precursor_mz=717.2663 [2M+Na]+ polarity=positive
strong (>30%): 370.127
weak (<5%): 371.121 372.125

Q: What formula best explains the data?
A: C19H17N5O2
Q: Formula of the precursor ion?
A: C38H34N10NaO4+
Q: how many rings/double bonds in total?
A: 14
Q: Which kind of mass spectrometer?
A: Bruker timsTOF Pro 2
Q: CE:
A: 20 eV
Q: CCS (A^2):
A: 249.3
